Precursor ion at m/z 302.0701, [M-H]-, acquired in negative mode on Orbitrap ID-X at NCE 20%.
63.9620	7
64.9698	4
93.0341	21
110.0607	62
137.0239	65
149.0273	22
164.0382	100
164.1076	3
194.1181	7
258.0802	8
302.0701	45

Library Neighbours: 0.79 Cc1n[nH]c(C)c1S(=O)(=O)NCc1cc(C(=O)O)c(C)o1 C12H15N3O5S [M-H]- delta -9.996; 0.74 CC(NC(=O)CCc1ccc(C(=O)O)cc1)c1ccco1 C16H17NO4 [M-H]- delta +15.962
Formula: C12H17NO6S
Fragments: 164.0382 C5H10NO3S-; 149.0273 C5H9O3S-; 137.0239 C7H5O3-; 110.0607 C6H8NO-; 93.0341 C6H5O-
Smiles: Cc1oc(CNS(=O)(=O)CC2CCCO2)cc1C(=O)O
